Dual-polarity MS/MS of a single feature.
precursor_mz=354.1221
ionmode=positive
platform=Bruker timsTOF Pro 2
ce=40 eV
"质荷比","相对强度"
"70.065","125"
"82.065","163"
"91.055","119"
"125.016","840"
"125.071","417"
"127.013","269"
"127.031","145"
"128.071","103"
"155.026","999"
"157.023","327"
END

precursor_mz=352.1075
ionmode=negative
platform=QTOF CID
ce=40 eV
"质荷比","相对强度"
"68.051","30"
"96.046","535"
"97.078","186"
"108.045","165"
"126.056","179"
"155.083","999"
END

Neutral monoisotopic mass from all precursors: 353.1148 from 354.1221 as [M+H]+, 353.1148 from 352.1075 as [M-H]-.
Q: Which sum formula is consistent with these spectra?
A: C16H20ClN3O4
Q: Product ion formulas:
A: from the [M+H]+ precursor, 155.026 C8H8ClO+; 127.031 C7H8Cl+; 125.071 C6H9N2O+; 125.016 C7H6Cl+; 82.065 C5H8N+
Q: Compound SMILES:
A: C1CN(C(=O)NCc2cc(Cl)ccc2OC)CCC12NC(=O)CO2
